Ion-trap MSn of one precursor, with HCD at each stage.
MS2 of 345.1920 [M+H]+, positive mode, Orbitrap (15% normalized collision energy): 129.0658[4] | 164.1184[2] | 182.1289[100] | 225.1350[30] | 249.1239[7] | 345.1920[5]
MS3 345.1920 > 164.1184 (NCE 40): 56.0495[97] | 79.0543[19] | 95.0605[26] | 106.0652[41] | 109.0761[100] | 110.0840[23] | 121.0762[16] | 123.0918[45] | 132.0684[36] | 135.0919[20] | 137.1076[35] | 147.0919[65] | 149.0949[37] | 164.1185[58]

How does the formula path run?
C18H25N4O3+ -(C9H11NO3)-> C9H14N3+
Question: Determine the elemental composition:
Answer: C18H24N4O3
Question: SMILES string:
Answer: Cc1c(C2OCCC2NC(=O)NC(C)c2cccc(O)c2)cnn1C
